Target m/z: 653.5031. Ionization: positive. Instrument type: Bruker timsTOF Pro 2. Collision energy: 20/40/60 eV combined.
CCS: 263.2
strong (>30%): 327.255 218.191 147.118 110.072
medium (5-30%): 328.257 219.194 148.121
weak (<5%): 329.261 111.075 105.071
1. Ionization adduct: [2M+H]+
2. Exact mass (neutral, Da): 326.2470
3. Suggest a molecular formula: C20H30N4
4. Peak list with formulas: 327.255 C20H31N4+; 218.191 C15H24N+; 147.118 C11H15+; 110.072 C5H8N3+
5. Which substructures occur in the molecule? secondary amine, benzene ring
6. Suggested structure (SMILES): CC(C)Cc1ccc(CNC(c2nnc3n2CCC3)C(C)C)cc1
7. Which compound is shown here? (2-methyl-1-{5H,6H,7H-pyrrolo[2,1-c][1,2,4]triazol-3-yl}propyl)({[4-(2-methylpropyl)phenyl]methyl})amine
